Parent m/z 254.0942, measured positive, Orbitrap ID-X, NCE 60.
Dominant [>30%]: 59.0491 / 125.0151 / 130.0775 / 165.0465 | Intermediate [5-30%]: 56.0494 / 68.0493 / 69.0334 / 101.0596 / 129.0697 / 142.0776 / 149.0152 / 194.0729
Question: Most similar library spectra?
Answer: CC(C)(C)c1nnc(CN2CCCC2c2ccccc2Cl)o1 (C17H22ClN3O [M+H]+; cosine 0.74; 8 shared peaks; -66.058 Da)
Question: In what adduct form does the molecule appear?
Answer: [M+H]+
Question: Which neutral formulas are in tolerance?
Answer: C13H16ClNO2 (-0.1 ppm), C8H13F2N3O4 (-1.9 ppm), C7H11N9S (+4.4 ppm); 10 CHNOPSFCl formulas within 5 ppm
Question: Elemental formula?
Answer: C13H16ClNO2
Question: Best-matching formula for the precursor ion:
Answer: C13H17ClNO2+
Question: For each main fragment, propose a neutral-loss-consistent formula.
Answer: 165.0465 C10H10Cl+; 142.0776 C11H10+; 130.0775 C10H10+; 129.0697 C10H9+; 125.0151 C7H6Cl+; 101.0596 C5H9O2+; 69.0334 C4H5O+; 59.0491 C3H7O+
Question: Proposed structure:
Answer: C1(c2ccc(Cl)cc2)CNCCC1C(=O)OC
Question: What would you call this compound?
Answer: Methyl (3R,4R)-3-(4-chlorophenyl)piperidine-4-carboxylate
